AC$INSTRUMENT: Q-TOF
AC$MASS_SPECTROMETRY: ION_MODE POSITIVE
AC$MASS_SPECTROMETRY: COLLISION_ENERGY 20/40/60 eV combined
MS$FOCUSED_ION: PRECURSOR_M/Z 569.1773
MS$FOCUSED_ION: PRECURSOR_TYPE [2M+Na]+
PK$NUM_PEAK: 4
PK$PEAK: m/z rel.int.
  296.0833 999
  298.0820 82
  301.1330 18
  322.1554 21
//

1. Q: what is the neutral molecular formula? C14H15N3OS
2. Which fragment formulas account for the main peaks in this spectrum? 296.0833 C14H15N3NaOS+
